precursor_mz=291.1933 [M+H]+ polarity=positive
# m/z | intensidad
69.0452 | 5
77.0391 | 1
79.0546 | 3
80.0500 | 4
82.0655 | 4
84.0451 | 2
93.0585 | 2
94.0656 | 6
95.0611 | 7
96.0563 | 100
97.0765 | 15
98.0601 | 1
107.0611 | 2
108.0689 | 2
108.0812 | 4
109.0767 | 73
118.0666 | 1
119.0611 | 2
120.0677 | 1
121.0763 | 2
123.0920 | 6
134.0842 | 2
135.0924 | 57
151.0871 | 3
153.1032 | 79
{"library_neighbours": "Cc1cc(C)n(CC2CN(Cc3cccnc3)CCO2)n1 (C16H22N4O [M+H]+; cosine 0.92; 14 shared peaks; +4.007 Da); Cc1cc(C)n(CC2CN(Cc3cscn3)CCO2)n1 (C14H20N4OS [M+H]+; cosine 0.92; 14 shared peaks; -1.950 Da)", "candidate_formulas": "C16H25F3O (+0.9 ppm), C14H22N6O (+1.8 ppm), C13H27ClN4O (-4.5 ppm), C19H24F2 (+4.9 ppm); 13 CHNOPSFCl formulas within 10 ppm", "formula": "C14H22N6O", "fragments": "153.1032 C8H13N2O+; 109.0767 C6H9N2+; 96.0563 C4H6N3+", "smiles": "Cc1cc(C)n(CC2CN(Cc3cnn(C)n3)CCO2)n1", "instrument": "Bruker timsTOF Pro 2", "collision_energy": "60 eV", "ccs": "163.0"}
